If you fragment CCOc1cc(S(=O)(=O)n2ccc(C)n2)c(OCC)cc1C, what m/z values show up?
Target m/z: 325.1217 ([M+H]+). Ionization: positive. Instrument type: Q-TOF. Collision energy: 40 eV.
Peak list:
77.0392 10 C6H5+
79.0548 11
91.0551 27
95.0497 6
95.0861 21
105.0706 23 C8H9+
108.0576 10
111.0446 18
122.0368 7
123.0447 31
123.0812 23 C8H11O+
133.0657 24 C9H9O+
135.0809 7 C9H11O+
136.0525 38
139.0397 71
143.0170 31
151.0759 100 C9H11O2+
164.0841 6 C10H12O2+
167.0711 10
171.0121 42
